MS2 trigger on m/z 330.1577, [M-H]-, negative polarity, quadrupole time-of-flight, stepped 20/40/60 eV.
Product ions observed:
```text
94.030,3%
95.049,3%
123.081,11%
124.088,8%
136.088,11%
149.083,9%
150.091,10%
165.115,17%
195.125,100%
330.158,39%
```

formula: C16H21N5O3
smiles: CCCc1n[nH]c(C2CN(C(=O)Cn3ccccc3=O)CCO2)n1
